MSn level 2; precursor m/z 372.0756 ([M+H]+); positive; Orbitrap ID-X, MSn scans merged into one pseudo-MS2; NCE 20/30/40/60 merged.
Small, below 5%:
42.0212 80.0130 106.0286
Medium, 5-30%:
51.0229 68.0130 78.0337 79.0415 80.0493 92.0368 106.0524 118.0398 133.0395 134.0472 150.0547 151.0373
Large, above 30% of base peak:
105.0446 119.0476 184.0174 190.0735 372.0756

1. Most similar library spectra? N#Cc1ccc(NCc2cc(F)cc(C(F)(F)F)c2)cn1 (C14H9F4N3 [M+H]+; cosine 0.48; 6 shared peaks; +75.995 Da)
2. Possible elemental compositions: C16H13N5O4S (-1.4 ppm), C11H19ClF4NO4P (+1.9 ppm), C9H16F3NO11 (+2.1 ppm), C18H14ClF4NO (-4.5 ppm), C17H9N9S (-5.0 ppm); 72 CHNOPSFCl formulas within 5 ppm
3. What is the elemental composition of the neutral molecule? C16H13N5O4S
4. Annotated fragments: 184.0174 C6H6N3O2S+; 150.0547 C8H8NO2+; 133.0395 C7H5N2O+; 119.0476 C6H5N3+; 118.0398 C6H4N3+
5. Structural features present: aniline nitrogen, nitrile, sulfonamide, benzene ring, pyridine
6. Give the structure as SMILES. N#CCN(c1ccc2c(c1)OCCO2)S(=O)(=O)c1ccc2nncn2c1
7. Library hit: N-(CYANOMETHYL)-N-(2,3-DIHYDRO-1,4-BENZODIOXIN-6-YL)-[1,2,4]TRIAZOLO[4,3-A]PYRIDINE-6-SULFONAMIDE
